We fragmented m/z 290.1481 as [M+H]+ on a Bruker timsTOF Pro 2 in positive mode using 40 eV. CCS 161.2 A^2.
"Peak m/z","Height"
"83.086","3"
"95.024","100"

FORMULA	C13H18F3N3O
FRAGMENTS	95.024 C4H3N2O+
GROUPS	amide; pyrazole; trifluoromethyl
SMILES	O=C(c1cc[nH]n1)N(CCC(F)(F)F)C1CCCCC1
